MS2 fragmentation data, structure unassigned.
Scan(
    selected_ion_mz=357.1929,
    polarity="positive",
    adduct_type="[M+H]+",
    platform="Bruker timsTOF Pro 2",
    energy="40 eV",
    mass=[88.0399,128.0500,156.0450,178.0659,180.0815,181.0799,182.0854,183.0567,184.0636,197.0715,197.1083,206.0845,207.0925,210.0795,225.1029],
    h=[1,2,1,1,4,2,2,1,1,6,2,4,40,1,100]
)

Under [M+H]+, neutral M equals 357.1929 - 1.0073 = 356.1856 Da.
Mass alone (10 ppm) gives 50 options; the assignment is C19H24N4O3, error +2.2 ppm, RDBE 10.
Here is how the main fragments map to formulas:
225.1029 C14H13N2O+, loss of C5H12N2O2
207.0925 C14H11N2+, loss of C5H14N2O3
206.0845 C14H10N2+, loss of C5H15N2O3
197.0715 C12H9N2O+, loss of C7H16N2O2
180.0815 C13H10N+, loss of C6H15N3O3
Fragmentation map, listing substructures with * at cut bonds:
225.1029 *C(=O)c1cc2ccccc2nc1N1CCCC1
197.0715 *CCNC(=O)c1cc2ccccc2nc1*
ID: CCOC(=O)NCCNC(=O)c1cc2ccccc2nc1N1CCCC1  FORMULA: C19H24N4O3
